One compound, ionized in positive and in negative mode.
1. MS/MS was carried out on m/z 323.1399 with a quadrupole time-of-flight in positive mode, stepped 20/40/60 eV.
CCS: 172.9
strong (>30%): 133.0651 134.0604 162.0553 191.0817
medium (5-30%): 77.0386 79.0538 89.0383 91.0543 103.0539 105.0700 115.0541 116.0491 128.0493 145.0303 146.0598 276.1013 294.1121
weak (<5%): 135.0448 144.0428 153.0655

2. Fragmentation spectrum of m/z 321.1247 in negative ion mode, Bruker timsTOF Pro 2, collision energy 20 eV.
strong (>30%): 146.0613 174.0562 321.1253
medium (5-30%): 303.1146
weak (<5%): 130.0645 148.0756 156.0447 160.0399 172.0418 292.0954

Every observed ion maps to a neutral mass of 322.1326 from 323.1399 as [M+H]+, 322.1320 from 321.1247 as [M-H]-.
{"formula": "C19H18N2O3", "fragments": "from the [M-H]- precursor, 303.1146 C19H15N2O2-, 174.0562 C10H8NO2-, 172.0418 C10H6NO2-, 146.0613 C9H8NO-", "smiles": "c12ccccc1C(C(=O)NC1c3ccccc3CC1O)CNC2=O", "name": "N-[(1S,2S)-2-hydroxy-2,3-dihydro-1H-inden-1-yl]-1-oxo-1,2,3,4-tetrahydroisoquinoline-4-carboxamide"}
